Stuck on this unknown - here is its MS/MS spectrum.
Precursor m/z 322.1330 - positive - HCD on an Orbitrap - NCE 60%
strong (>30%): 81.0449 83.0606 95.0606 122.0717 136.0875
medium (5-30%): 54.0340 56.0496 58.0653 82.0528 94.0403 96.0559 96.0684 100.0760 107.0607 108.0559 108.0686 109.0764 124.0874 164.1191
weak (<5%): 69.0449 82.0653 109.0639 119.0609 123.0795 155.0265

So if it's [M+H]+, the molecule itself is 322.1330 - 1.0073 = 321.1257 Da.
Formula: C16H20ClN3O2, +4.1 ppm, RDBE 8 (one of 22 candidates at 5 ppm).
Assigned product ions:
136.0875 C7H10N3+, loss of C9H11ClO2
122.0717 C6H8N3+, loss of C10H13ClO2
95.0606 C5H7N2+, loss of C11H14ClNO2
83.0606 C4H7N2+, loss of C12H14ClNO2
81.0449 C4H5N2+, loss of C12H16ClNO2
For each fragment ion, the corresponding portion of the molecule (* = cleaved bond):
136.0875 *CN1CCn2cncc2C1
122.0717 *N1CCn2cncc2C1
Candidate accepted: c1(OCC(O)CN2CCn3cncc3C2)cc(C)ccc1Cl, C16H20ClN3O2.
